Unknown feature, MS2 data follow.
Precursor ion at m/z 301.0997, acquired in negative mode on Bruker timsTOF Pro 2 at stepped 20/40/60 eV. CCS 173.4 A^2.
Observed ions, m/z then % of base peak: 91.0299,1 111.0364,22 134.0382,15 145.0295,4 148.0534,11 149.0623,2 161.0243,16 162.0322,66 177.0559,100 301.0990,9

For [M-H]- the neutral molecule weighs 301.0997 + 1.0073 = 302.1070.
Elemental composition C16H15FN2O3 (+1.0 ppm, RDBE 10), picked from 51 formulas within 10 ppm.
Fragment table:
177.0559 C10H9O3-, loss of C6H5FN2
148.0534 C9H8O2-, loss of C7H6FN2O
145.0295 C9H5O2-, loss of C7H9FN2O
111.0364 C5H4FN2-, loss of C11H10O3
Everything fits COc1ccc2c(c1)CC(C(=O)Nc1ccc(F)cn1)CO2, a C16H15FN2O3 molecule.
